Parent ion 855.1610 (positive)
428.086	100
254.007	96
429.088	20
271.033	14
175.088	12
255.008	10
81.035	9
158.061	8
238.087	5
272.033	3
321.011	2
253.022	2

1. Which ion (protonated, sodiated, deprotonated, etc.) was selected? [2M+H]+
2. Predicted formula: C19H17N5O3S2
3. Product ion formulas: 175.088 C10H11N2O+; 158.061 C10H8NO+; 81.035 C5H5O+
4. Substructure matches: amide, thioether, benzene ring, furan
5. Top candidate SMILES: c1ccoc1CNc1nnc(SCC(=O)Nc2cc(-c3ccc(C)cc3)no2)s1
6. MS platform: Bruker timsTOF Pro 2
7. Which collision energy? 20/40/60 eV combined
8. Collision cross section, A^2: 273.4
